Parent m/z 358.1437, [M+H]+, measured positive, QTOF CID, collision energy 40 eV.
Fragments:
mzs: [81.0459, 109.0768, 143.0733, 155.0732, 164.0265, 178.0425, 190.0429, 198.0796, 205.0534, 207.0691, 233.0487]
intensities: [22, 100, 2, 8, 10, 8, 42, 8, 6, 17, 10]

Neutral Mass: 357.1356
Formula: C18H20ClN5O
Fragments: 233.0487 C12H10ClN2O+; 207.0691 C11H12ClN2+; 190.0429 C11H9ClN+; 178.0425 C10H9ClN+; 164.0265 C9H7ClN+; 155.0732 C11H9N+; 109.0768 C6H9N2+; 81.0459 C4H5N2+
Smiles: CCn1ccc(CNC(=O)N2CCn3c(cc4c(Cl)cccc43)C2)n1
